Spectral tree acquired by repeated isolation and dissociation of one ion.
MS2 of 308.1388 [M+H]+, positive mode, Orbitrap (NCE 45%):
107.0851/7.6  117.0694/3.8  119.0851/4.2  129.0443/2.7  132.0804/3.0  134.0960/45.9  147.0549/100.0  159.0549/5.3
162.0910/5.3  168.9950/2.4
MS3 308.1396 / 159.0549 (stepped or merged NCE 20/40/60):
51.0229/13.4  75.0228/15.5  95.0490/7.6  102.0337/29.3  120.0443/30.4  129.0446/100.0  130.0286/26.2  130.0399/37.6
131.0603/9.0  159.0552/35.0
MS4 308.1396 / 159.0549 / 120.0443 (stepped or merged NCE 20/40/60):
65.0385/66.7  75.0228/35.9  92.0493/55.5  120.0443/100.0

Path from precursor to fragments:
C18H18N3O2+, minus C9H11NO gives C9H7N2O+, minus C2HN gives C7H6NO+
Formula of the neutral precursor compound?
C18H17N3O2
Any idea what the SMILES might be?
Cc1ccc(C)cc1NC(=O)Cn1cnc2ccccc2c1=O
